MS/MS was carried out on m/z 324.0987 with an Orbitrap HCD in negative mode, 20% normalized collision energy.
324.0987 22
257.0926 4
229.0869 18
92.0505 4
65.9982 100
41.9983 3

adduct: [M-H]-
formula: C17H15N3O4
diagnostic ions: 41.9983 = cyanate
smiles: CCOC(=O)c1ccc(-c2ccc(C=NNC(=O)CC#N)o2)cc1
name: ethyl 4-(5-{(E)-[2-(cyanoacetyl)hydrazinylidene]methyl}furan-2-yl)benzoate
